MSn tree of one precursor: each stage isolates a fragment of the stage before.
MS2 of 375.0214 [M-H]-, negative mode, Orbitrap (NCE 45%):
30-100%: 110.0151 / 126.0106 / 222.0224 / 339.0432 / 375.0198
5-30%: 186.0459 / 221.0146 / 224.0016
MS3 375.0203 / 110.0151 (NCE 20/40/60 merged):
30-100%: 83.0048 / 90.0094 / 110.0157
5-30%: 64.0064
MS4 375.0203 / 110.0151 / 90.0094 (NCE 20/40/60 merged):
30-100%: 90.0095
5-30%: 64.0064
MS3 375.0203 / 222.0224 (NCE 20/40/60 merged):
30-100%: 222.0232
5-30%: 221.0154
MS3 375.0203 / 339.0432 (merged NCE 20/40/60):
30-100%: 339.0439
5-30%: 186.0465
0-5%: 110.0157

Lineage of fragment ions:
C17H10Cl2FN4O-, minus C13H9Cl2NO gives C4HFN3-, minus FH gives C4N3-
C17H10Cl2FN4O-, minus C7H4ClNO gives C10H6ClFN3-
C17H10Cl2FN4O-, minus ClH gives C17H9ClFN4O-
formula	C17H11Cl2FN4O
smiles	O=C(Nc1ccccc1Cl)c1ccc(Nc2nc(Cl)ncc2F)cc1
